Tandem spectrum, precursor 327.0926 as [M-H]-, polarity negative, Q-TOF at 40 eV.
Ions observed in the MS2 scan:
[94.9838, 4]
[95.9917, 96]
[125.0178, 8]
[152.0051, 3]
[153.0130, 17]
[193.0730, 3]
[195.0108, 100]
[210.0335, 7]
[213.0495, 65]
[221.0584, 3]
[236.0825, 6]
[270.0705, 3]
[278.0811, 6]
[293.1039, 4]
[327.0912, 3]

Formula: C16H16N4O2S
Smiles: Cn1c(N)c(-c2csc(Cc3ccccc3)n2)c(=O)n(C)c1=O
